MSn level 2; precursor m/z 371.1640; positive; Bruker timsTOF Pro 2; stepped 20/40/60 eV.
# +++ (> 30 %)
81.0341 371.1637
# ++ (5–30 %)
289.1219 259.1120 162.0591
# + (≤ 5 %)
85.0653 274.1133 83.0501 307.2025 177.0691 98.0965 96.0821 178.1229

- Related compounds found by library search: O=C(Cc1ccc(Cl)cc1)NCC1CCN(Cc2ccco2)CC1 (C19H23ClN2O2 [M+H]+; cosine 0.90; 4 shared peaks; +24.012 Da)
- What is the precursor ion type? [M+H]+
- Possible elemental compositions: C17H26N2O5S (+1.3 ppm), C15H23FN6O2S (-5.4 ppm), C13H26N2O10 (-5.5 ppm), C13H28ClN4O4P (+8.3 ppm); 84 CHNOPSFCl formulas within 10 ppm
- Which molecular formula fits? C17H26N2O5S
- Peak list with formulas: 289.1219 C12H21N2O4S+; 259.1120 C11H19N2O3S+; 162.0591 C6H12NO2S+; 81.0341 C5H5O+
- Assigned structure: O=C(C1CCOCC1)N1CCCC(CS(=O)(=O)NCc2ccco2)C1
- What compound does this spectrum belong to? N-[(furan-2-yl)methyl]-1-[1-(oxane-4-carbonyl)piperidin-3-yl]methanesulfonamide
